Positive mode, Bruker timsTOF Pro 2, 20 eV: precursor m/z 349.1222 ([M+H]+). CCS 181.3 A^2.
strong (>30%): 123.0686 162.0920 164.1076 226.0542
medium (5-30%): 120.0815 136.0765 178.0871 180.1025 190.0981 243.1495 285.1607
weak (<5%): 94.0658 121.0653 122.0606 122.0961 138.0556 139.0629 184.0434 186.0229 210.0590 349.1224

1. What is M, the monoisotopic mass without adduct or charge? 348.1144
2. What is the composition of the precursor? C17H21N2O4S+
3. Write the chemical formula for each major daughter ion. 226.0542 C10H12NO3S+; 164.1076 C10H14NO+; 162.0920 C10H12NO+
4. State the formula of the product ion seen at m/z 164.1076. C10H14NO+
5. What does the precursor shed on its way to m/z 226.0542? C7H9NO
6. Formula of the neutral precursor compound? C17H20N2O4S
7. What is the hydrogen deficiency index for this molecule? 9
8. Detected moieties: amide, methoxy, aniline nitrogen, sulfonamide, benzene ring
9. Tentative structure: COc1cccc(NS(=O)(=O)c2c(C)cc(NC(C)=O)cc2C)c1
